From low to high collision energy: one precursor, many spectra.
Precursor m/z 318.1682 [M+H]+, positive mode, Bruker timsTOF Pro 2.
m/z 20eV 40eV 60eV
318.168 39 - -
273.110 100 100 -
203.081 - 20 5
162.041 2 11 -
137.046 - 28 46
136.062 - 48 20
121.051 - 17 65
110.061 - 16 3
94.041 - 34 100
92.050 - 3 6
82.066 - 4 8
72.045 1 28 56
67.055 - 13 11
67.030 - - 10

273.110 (C12H13N6O2+) rules the low-energy spectrum, and 94.041 (C4H4N3+) rules the high-energy one.
{"fragments": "273.110 C12H13N6O2+; 162.041 C6H4N5O+; 136.062 C5H6N5+; 121.051 C5H5N4+; 110.061 C6H8NO+; 94.041 C4H4N3+; 72.045 C3H6NO+; 67.055 C5H7+", "formula": "C14H19N7O2", "smiles": "c1(C2CCN(C(=O)N(C)C)CC2)nc(-c2nccc(N)n2)no1"}
